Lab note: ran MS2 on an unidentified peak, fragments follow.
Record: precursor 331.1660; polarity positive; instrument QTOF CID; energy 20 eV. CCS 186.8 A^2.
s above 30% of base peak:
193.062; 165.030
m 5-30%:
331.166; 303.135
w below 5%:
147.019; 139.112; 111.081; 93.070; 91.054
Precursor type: [M+H]+. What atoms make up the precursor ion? C18H23N2O4+. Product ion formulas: 303.135 C16H19N2O4+, 193.062 C9H9N2O3+, 165.030 C7H5N2O3+, 111.081 C7H11O+, 93.070 C7H9+. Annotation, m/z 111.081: C7H11O+. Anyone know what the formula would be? C18H22N2O4. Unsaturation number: 9. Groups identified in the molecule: ester, pyridine. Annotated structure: CCOC1CC(OC(=O)c2cnc3onc(CC)c3c2)C12CCC2.
